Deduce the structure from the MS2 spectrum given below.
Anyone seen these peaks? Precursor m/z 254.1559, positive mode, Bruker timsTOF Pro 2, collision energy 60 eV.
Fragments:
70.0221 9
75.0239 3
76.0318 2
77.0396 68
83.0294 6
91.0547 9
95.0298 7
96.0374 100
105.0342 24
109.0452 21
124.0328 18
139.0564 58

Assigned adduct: [M+H]+. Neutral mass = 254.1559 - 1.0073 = 253.1486 Da.
The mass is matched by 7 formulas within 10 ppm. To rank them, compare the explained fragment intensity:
C14H20FNO2 +3.2 ppm, 100%
C7H17F2N7O +9.3 ppm, 81%
C14H23NOS -5.6 ppm, 56%
C11H21F2NO3 -1.3 ppm, 55%
C7H20FN7S +0.5 ppm, 34%
C14H20FNO2 accounts for the largest share of fragment intensity and is selected (+3.2 ppm, RDBE 5).
Observed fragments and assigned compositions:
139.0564 C8H8FO+, loss of C6H13NO
124.0328 C7H5FO+, loss of C7H16NO
109.0452 C7H6F+, loss of C7H15NO2; fluorobenzyl
96.0374 C6H5F+, loss of C8H16NO2
91.0547 C7H7+, loss of C7H14FNO2; benzyl/tropylium
Proposed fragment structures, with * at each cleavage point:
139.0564 *Cc1ccc(OC)c(F)c1
124.0328 *c1ccc(OC)c(F)c1
109.0452 *Cc1ccc(*)c(F)c1
96.0374 *c1ccc(*)c(F)c1
Annotation: COc1ccc(CNC(C)C2CCCO2)cc1F, C14H20FNO2
